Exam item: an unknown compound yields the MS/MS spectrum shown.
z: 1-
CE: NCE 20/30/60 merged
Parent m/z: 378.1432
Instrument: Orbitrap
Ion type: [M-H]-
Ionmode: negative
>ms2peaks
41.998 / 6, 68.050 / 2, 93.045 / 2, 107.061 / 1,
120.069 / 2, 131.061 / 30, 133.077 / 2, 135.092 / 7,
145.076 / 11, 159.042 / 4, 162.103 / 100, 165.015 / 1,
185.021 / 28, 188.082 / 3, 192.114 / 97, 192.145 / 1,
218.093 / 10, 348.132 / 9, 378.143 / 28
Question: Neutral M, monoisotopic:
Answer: 379.1508
Question: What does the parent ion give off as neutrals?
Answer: CH2O (formaldehyde) to 348.132
Question: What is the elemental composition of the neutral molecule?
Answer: C19H20F3N3O2
Question: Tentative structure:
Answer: O=C(Cc1ccc(C(F)(F)F)cc1)N1CCc2[nH]cnc2C12CCOCC2
